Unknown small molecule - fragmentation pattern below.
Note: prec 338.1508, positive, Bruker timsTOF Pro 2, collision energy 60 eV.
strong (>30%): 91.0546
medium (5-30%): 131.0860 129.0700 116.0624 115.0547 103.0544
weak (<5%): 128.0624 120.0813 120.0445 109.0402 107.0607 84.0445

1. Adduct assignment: [M+H]+
2. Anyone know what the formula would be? C19H19N3O3
3. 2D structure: O=C(CCc1nc(-c2ccoc2)no1)N1CCC(c2ccccc2)C1
